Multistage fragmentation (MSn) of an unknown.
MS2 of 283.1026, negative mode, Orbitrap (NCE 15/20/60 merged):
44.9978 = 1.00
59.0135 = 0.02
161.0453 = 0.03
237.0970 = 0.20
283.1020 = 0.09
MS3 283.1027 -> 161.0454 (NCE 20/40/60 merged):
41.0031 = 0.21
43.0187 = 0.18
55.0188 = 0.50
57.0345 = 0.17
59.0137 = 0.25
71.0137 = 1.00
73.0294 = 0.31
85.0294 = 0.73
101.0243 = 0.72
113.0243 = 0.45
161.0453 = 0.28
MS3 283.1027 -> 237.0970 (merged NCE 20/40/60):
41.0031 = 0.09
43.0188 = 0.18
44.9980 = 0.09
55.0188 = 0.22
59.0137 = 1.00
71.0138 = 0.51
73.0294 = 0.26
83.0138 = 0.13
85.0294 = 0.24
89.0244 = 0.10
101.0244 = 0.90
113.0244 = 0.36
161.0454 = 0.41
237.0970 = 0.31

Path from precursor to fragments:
C10H19O9- -(C4H10O4)-> C6H9O5-
C10H19O9- -(CH2O2)-> C9H17O7-
{"adduct": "[M+HCOO]-", "formula": "C9H18O7", "smiles": "C1(CO)OC(OCC(C)O)C(O)C(O)C1O"}
